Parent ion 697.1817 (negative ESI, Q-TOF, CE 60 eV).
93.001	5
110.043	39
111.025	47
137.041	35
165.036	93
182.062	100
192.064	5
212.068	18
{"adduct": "[2M-H]-", "formula": "C15H15F4NO4", "precursor_ion": "C30H29F8N2O8-", "name": "1-[2-(3-fluorophenoxy)propanoyl]-3-(trifluoromethyl)pyrrolidine-3-carboxylic acid", "smiles": "c1(OC(C)C(=O)N2CCC(C(=O)O)(C(F)(F)F)C2)cccc(F)c1"}
